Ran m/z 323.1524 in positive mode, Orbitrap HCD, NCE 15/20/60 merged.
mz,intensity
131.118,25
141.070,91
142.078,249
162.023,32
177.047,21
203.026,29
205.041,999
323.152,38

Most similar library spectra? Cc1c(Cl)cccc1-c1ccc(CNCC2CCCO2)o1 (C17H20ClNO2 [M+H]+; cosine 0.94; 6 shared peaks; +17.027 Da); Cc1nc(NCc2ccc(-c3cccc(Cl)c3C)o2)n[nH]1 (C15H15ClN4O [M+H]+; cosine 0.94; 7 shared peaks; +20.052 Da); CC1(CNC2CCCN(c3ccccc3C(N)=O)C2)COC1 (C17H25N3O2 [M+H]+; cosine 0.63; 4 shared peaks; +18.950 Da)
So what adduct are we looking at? [M+H]+
Elemental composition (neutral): C17H23ClN2O2
Substructure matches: alcohol; secondary amine; benzene ring; furan; aryl chloride
Write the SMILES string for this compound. C(C)(O)CNCCNCc1ccc(-c2cccc(Cl)c2C)o1
